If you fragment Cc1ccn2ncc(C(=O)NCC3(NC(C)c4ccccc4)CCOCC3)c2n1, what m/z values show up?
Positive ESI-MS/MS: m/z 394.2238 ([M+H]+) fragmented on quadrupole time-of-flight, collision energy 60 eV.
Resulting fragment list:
77.039 | 28 (C6H5+); 79.055 | 26 (C6H7+); 103.055 | 24 (C8H7+); 105.045 | 44; 105.070 | 156 (C8H9+); 132.056 | 66 (C7H6N3+); 160.052 | 1000 (C8H6N3O+)
